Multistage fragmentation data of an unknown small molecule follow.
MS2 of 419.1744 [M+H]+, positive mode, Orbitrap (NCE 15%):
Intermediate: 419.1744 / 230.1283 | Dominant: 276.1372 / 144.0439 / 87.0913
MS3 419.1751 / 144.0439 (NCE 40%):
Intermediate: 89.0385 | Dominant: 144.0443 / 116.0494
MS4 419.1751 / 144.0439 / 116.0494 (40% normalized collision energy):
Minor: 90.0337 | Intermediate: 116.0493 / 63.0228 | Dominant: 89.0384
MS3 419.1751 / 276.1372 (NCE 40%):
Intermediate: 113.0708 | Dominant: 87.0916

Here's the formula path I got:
C20H27N4O4S+, minus C9H5NO gives C11H22N3O3S+
Assigned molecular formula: C20H26N4O4S
Q: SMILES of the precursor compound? COC(=O)C(CCSC)NC(=O)N1CCN(C(=O)c2c[nH]c3ccccc23)CC1
